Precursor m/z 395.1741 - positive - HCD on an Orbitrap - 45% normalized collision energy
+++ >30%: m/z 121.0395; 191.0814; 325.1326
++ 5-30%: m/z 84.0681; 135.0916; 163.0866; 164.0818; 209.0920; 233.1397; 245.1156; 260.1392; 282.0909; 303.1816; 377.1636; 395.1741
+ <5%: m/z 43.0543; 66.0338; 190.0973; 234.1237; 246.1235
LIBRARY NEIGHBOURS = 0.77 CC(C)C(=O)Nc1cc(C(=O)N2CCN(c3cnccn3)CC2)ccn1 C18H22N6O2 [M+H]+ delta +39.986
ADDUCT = [M+H]+
FORMULA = C18H26N4O4S
SMILES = CC(C)C(=O)Nc1cc(C(=O)N2CCN(C3CCS(=O)(=O)C3)CC2)ccn1
